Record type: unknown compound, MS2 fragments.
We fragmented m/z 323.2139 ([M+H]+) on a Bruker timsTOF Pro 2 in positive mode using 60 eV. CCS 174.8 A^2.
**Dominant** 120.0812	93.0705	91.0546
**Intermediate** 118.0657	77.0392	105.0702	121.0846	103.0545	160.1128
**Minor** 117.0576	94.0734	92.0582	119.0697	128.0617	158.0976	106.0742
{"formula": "C18H27FN2O2", "smiles": "CC1CN(Cc2ccccc2CNC(=O)C(C)(C)F)CC(C)O1", "name": "N-({2-[(2,6-dimethylmorpholin-4-yl)methyl]phenyl}methyl)-2-fluoro-2-methylpropanamide"}
